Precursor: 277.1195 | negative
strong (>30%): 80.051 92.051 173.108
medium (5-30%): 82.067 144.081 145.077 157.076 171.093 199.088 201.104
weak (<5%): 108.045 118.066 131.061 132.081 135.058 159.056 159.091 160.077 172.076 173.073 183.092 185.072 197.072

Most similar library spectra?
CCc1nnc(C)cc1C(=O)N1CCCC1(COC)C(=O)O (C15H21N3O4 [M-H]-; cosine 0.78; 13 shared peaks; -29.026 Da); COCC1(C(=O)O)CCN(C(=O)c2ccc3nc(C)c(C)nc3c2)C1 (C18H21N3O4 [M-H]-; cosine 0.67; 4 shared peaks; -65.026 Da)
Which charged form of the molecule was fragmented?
[M-H]-
Which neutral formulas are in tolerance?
C14H18N2O4 (+0.4 ppm), C7H15F5N6 (-3.8 ppm), C9H18F4N2O3 (+5.1 ppm), C13H23ClO4 (-6.1 ppm); 19 CHNOPSFCl formulas within 10 ppm
Formula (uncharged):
C14H18N2O4
Precursor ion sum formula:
C14H17N2O4-
Assigned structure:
COCC1(C(=O)O)CCCN1C(=O)c1ccnc(C)c1
Instrument:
Bruker timsTOF Pro 2
CE:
40 eV
CCS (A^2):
162.1
